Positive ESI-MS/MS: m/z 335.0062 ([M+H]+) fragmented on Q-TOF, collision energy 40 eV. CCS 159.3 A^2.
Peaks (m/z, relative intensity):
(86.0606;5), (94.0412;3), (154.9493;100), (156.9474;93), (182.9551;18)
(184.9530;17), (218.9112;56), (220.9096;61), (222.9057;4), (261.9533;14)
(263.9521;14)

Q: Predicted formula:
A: C11H15BrN2O3S
Q: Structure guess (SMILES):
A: O=S(=O)(c1ccccc1Br)N(C)CCC(=O)NC
